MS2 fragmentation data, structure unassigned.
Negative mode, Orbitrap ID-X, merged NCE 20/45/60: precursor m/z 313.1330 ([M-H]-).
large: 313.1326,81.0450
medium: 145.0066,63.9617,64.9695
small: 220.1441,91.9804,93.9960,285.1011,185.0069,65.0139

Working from [M-H]-: M = 313.1330 + 1.0073 = 314.1403 Da.
We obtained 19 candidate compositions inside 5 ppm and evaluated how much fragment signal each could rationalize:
C8H23ClN8OS -0.4 ppm, 78%
C13H22N4O3S -3.1 ppm, 99%
C13H19F5N2O -4.7 ppm, 79%
Fragment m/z 63.9617 (O2S-) is derivable from C13H22N4O3S only; C13H19F5N2O lacks the atoms for it.
The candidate C13H22N4O3S wins on explained fragment intensity; error -3.1 ppm, RDBE 5.
Explaining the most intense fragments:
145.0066 C4H5N2O2S-, loss of C9H16N2O
81.0450 C4H5N2-, loss of C9H16N2O3S
64.9695 HO2S-, loss of C13H20N4O
63.9617 O2S-, loss of C13H21N4O
Candidate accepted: O=S(=O)(NCC1(N2CCOCC2)CCC1)c1cnn(C)c1, C13H22N4O3S.
